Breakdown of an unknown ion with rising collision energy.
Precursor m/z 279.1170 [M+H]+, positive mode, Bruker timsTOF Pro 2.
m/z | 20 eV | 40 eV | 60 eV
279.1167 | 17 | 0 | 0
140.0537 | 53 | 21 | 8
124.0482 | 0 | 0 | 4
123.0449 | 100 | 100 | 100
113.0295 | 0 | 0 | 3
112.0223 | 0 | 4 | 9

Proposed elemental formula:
C14H18N2O2S
Propose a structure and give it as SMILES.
CCC(NC(=O)c1c(C)coc1C)c1nc(C)cs1
